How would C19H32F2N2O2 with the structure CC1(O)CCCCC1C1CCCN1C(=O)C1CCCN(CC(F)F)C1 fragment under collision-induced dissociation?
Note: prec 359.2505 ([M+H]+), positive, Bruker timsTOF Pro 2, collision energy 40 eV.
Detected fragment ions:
INTENSE: 148.094 [C7H12F2N+], 176.089 [C8H12F2NO+]
MODERATE: 70.065 [C4H8N+], 245.147 [C12H19F2N2O+], 341.241 [C19H31F2N2O+]
FAINT: 98.060 [C5H8NO+], 108.063 [C4H8F2N+], 120.063 [C5H8F2N+], 166.160 [C11H20N+], 174.073 [C8H10F2NO+]
Ion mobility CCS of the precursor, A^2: 184.3
